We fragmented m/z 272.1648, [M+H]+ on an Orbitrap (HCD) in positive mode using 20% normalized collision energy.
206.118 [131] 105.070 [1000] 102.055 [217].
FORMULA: C17H21NO2
FRAGMENTS: 206.118 C12H16NO2+; 105.070 C8H9+; 102.055 C4H8NO2+
RDBE: 8
SMILES: CCOC(=O)C1C2C=CC(C2)N1C(C)c1ccccc1
